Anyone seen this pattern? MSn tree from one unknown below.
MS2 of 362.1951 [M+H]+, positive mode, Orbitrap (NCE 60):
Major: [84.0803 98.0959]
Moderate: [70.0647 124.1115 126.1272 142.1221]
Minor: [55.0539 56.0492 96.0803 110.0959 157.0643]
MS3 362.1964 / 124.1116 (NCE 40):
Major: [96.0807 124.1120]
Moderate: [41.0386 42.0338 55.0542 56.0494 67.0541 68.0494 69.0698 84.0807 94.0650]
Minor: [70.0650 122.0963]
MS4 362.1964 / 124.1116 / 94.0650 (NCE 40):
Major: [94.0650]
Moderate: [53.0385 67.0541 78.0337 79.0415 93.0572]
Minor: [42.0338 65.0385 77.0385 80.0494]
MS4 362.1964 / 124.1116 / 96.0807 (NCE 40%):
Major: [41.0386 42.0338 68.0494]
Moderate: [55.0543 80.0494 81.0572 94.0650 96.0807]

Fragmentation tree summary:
C20H28NO5+, minus C12H14O5 gives C8H14N+, minus C2H6 gives C6H8N+
C20H28NO5+, minus C12H14O5 gives C8H14N+, minus C2H4 gives C6H10N+
1. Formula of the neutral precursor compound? C20H27NO5
2. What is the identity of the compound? Ethyl 4-(2-hydroxy-3-(1-piperidinyl)propoxy)-3-methyl-1-benzofuran-2-carboxylate
3. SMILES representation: CCOC(=O)c1oc2cccc(OCC(O)CN3CCCCC3)c2c1C
